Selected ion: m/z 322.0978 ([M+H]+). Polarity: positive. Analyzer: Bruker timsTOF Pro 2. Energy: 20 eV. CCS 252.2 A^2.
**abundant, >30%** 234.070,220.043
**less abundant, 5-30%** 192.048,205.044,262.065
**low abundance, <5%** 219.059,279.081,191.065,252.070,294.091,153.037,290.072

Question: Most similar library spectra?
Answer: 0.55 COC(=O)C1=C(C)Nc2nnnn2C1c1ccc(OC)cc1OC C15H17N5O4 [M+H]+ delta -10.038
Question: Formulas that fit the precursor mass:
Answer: C9H18ClF2N3O5 (+0.7 ppm), C13H15N5O3S (+3.0 ppm), C15H16ClN3O3 (+7.8 ppm), C8H19ClF2N5O2P (-8.6 ppm); 65 CHNOPSFCl formulas within 10 ppm
Question: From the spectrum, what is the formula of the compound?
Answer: C13H15N5O3S
Question: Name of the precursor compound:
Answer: methyl 2-[2-(1H-1,2,3,4-tetrazol-1-yl)acetamido]-4,5,6,7-tetrahydro-1-benzothiophene-3-carboxylate
Question: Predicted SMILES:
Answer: COC(=O)c1c(NC(=O)Cn2cnnn2)sc2c1CCCC2
